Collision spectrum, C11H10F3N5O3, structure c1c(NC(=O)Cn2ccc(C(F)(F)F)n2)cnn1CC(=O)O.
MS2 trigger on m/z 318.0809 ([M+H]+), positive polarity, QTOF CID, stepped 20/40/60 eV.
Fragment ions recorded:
MZ = np.array([149.033, 318.081, 272.076, 136.051, 300.070, 108.056, 101.020, 81.045, 99.036, 96.056, 154.062, 250.074, 94.040, 129.026, 142.062, 79.029])
height = np.array([100, 96, 67, 26, 22, 16, 16, 9, 8, 8, 8, 7, 6, 6, 5, 5])
ion = ["C5H4F3N2+", "C11H11F3N5O3+", "C10H9F3N5O+", "C6H6N3O+", "C11H9F3N5O2+", "C5H6N3+", "", "C4H5N2+", "C4H4FN2+", "", "", "C10H9FN5O2+", "C4H4N3+", "", "C5H8N3O2+", "C4H3N2+"]
CCS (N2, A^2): 171.8
